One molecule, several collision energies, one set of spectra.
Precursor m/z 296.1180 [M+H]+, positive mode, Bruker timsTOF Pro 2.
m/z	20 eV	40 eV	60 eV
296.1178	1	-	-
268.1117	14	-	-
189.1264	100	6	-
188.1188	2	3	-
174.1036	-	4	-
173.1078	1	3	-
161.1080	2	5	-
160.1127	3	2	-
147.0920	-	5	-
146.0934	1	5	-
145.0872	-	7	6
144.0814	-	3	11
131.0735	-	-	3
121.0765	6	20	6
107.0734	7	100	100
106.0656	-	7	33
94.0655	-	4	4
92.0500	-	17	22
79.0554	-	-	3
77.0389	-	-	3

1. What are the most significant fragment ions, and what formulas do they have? 107.0734 C7H9N+; 106.0656 C7H8N+; 92.0500 C6H6N+
2. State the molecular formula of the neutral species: C12H17N5O2S
3. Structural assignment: Cc1cccnc1Cn1nnc(C(C)(C)S(C)(=O)=O)n1
